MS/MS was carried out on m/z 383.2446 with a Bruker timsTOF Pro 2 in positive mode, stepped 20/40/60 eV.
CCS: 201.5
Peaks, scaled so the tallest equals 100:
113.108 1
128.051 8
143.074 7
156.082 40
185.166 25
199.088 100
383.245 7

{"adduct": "[M+H]+", "formula": "C22H30N4O2", "rdbe": "10", "smiles": "CC1CN(C2CCOCC2)CCN1C(=O)NCCc1ccc2ccccc2n1", "name": "(2S)-2-methyl-4-(oxan-4-yl)-N-[2-(quinolin-2-yl)ethyl]piperazine-1-carboxamide"}
